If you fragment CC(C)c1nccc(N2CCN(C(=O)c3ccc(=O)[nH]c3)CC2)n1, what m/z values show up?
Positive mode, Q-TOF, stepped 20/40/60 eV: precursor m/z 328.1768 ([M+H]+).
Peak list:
strong (>30%): 328.1778 [C17H22N5O2+] 122.0242 [C6H4NO2+]
medium (5-30%): 207.1613 [C11H19N4+] 191.0822 [C10H11N2O2+] 164.1189 [C9H14N3+] 94.0293 [C5H4NO+]
weak (<5%): 138.1033 [C7H12N3+]
